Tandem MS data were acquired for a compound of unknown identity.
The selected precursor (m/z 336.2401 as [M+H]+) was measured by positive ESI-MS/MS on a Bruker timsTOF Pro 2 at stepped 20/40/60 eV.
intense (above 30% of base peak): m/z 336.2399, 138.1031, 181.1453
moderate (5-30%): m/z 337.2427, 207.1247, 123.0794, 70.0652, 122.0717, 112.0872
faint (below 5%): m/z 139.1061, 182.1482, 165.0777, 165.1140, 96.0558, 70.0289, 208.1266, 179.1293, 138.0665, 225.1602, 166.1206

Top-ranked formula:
C17H29N5O2
Structure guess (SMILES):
CC(C)c1nnc2n1CCN(C(=O)NCC1CC(C)(C)CO1)C2C
